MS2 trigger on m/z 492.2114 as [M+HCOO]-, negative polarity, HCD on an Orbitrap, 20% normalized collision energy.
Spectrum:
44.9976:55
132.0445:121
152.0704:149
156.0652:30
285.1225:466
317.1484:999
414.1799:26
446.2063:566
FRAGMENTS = 446.2063 C26H28N3O4-, 317.1484 C17H21N2O4-, 285.1225 C16H17N2O3-, 152.0704 C8H10NO2-, 132.0445 C8H6NO-
FORMULA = C26H29N3O4
RDBE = 14
CLASS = Organic acids and derivatives / Carboxylic acids and derivatives
GROUPS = ester; amide; lactam; methoxy; benzene ring; indole
SMILES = COC(=O)C(Cc1c[nH]c2ccccc12)NC(=O)C(CC(C)C)N1Cc2ccccc2C1=O
NAME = EiM08-03966
